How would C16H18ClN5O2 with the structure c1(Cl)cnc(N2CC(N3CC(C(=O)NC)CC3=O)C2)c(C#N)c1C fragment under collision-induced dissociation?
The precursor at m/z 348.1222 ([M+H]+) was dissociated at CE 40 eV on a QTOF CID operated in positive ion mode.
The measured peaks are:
m_z: [96.081,114.055,122.060,126.055,140.071,151.006,153.022,170.072,171.079,180.033,194.048,205.040,206.048,218.049,235.075]
rel: [3,4,5,13,3,7,5,2,4,41,4,2,100,6,3]
ann: ["C6H10N+","C5H8NO2+","C7H8NO+","C6H8NO2+","C7H10NO2+","C7H4ClN2+","C7H6ClN2+","C10H8N3+",null,"C8H7ClN3+","C9H9ClN3+",null,"C10H9ClN3+","C11H9ClN3+",null]
CCS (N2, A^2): 178.8
